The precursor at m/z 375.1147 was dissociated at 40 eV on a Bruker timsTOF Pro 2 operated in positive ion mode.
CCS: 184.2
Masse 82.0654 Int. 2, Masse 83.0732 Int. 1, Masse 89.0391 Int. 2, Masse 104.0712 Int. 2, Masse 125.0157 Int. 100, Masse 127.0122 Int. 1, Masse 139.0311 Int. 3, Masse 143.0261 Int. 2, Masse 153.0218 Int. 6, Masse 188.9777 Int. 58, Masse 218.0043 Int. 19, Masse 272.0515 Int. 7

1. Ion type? [M+H]+
2. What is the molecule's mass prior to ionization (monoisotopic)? 374.1067
3. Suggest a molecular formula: C16H23ClN2O4S
4. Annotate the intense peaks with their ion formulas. 272.0515 C12H15ClNO2S+; 218.0043 C8H9ClNO2S+; 188.9777 C7H6ClO2S+; 125.0157 C7H6Cl+
5. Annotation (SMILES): CCN(CC(=O)O)C1CCN(S(=O)(=O)c2cccc(Cl)c2C)CC1
